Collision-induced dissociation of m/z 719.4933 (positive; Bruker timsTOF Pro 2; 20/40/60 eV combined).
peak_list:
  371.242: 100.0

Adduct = [2M+Na]+
Formula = C19H32N4O2
